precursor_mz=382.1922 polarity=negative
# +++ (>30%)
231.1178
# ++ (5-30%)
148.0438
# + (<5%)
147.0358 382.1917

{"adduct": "[M-H]-", "neutral_mass": "383.1991", "formula": "C17H29N5O3S", "rdbe": "6", "smiles": "CCCn1cc(NC(=O)N2CCCC(S(=O)(=O)NC3CCCC3)C2)cn1", "name": "3-(cyclopentylsulfamoyl)-N-(1-propyl-1H-pyrazol-4-yl)piperidine-1-carboxamide", "instrument": "Bruker timsTOF Pro 2", "collision_energy": "20/40/60 eV combined", "ccs": "193.2"}
